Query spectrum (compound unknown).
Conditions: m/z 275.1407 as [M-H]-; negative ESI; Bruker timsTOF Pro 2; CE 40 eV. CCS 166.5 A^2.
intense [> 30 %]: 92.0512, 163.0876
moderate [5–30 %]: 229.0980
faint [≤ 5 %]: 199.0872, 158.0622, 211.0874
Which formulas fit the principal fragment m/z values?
229.0980 C13H13N2O2-; 163.0876 C9H11N2O-; 92.0512 C6H6N-
What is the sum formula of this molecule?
C15H20N2O3
Which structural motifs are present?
amide, benzene ring
What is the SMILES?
C(=O)(Nc1ccccc1C(=O)NCC)C1CCOCC1
